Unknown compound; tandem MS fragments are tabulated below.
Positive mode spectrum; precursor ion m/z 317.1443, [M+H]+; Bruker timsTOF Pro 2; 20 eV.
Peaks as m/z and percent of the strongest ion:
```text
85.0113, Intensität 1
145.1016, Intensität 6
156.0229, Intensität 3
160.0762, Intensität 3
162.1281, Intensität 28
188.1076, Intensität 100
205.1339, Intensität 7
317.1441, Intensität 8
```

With [M+H]+ as the ion type, we get M = 317.1443 - 1.0073 = 316.1370.
Filtering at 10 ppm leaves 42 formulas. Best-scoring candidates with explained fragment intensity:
C13H21FN4O2S +0.3 ppm, 100%
C16H20N4OS +3.9 ppm, 100%
C13H18F2N4O3 +7.4 ppm, 100%
C9H17FN10S +8.8 ppm, 100%
Although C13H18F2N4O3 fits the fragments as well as C16H20N4OS does, the formula is C16H20N4OS (+3.9 ppm, RDBE 9).
The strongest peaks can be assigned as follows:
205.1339 C12H17N2O+, loss of C4H4N2S
188.1076 C12H14NO+, loss of C4H7N3S
162.1281 C11H16N+, loss of C5H5N3OS
145.1016 C11H13+, loss of C5H8N4OS
Identified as 6-ethyl-N-[1-(1,2,3-thiadiazol-4-yl)ethyl]-1,2,3,4-tetrahydroisoquinoline-2-carboxamide (C16H20N4OS); SMILES: CCc1ccc2c(c1)CCN(C(=O)NC(C)c1csnn1)C2
